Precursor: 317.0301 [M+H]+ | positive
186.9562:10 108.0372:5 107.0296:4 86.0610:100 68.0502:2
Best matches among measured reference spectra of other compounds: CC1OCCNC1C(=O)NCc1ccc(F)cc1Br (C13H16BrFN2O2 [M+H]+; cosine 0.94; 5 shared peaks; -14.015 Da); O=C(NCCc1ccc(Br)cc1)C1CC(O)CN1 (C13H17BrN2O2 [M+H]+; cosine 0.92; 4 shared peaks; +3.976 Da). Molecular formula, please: C12H14BrFN2O2. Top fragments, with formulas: 186.9562 C7H5BrF+; 108.0372 C7H5F+; 107.0296 C7H4F+; 86.0610 C4H8NO+. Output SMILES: O=C(NCc1cc(F)cc(Br)c1)C1COCCN1. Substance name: N-[(3-bromo-5-fluorophenyl)methyl]morpholine-3-carboxamide. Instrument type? Bruker timsTOF Pro 2. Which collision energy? 60 eV. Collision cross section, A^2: 171.1.
